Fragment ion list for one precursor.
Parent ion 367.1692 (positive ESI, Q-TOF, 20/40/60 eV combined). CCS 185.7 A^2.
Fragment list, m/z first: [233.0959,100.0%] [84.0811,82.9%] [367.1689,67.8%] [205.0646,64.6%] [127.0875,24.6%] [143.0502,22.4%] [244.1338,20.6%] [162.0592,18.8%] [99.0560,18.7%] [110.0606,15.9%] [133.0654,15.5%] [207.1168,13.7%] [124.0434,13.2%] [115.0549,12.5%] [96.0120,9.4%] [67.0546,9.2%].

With [M+H]+ as the ion type, we get M = 367.1692 - 1.0073 = 366.1619.
Formula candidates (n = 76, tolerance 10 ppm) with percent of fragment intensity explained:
C16H20F2N6O2 +0.9 ppm, 100%
C18H26N2O4S +1.6 ppm, 100%
C19H19FN6O +4.1 ppm, 97%
C16H23FN6OS -5.1 ppm, 100%
Candidates C18H26N2O4S and C16H20F2N6O2 explain the spectrum equally; C18H26N2O4S is correct (+1.6 ppm, RDBE 7).
Sub-formulas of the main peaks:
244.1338 C15H18NO2+, loss of C3H9NO2S
162.0592 C6H12NO2S+, loss of C12H15NO2
143.0502 C10H7O+, loss of C8H20N2O3S
133.0654 C9H9O+, loss of C9H18N2O3S
124.0434 C3H10NO2S+, loss of C15H17NO2
115.0549 C9H7+, loss of C9H20N2O4S
110.0606 C6H8NO+, loss of C12H19NO3S
96.0120 CH6NO2S+, loss of C17H21NO2
84.0811 C5H10N+, loss of C13H17NO4S; tetrahydropyridinium (piperidine type)
Fragment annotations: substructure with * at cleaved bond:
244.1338 *C1CCN(C(=O)C2(O)Cc3ccccc3C2)CC1
143.0502 *C(=O)C1(*)Cc2ccccc2C1
133.0654 *C1(O)Cc2ccccc2C1
124.0434 *N(CC)S(C)(=O)=O
The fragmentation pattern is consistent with CCN(C1CCN(C(=O)C2(O)Cc3ccccc3C2)CC1)S(C)(=O)=O, formula C18H26N2O4S.
